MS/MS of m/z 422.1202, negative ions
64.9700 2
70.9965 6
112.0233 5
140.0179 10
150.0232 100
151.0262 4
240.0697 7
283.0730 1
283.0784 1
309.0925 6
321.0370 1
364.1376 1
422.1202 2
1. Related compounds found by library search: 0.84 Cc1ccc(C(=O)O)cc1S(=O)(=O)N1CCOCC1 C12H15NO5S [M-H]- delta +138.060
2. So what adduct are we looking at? [M-H]-
3. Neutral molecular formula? C19H25N3O4S2
4. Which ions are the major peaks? 309.0925 C14H17N2O4S-; 240.0697 C11H14NO3S-; 150.0232 C4H8NO3S-; 140.0179 C6H6NOS-; 112.0233 C5H6NS-
5. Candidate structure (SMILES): Cc1nc(C)c(C(C)NC(=O)c2cc(S(=O)(=O)N3CCOCC3)ccc2C)s1
6. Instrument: Bruker timsTOF Pro 2
7. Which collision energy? 40 eV
8. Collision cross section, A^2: 201.5
